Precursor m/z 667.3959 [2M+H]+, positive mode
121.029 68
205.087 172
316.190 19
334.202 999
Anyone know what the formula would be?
C19H27NO4
For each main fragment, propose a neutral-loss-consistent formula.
334.202 C19H28NO4+; 205.087 C12H13O3+; 121.029 C7H5O2+
What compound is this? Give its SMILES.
CC1(C)CN(C(=O)c2ccc(OC3CCOCC3)cc2)CCC1O
Which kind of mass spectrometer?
Bruker timsTOF Pro 2
Collision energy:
20/40/60 eV combined
CCS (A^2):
272.9
